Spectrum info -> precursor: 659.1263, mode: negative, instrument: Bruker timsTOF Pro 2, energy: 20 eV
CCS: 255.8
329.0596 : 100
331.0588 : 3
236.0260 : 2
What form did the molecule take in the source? [2M-H]-
Empirical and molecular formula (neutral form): C16H14N2O4S
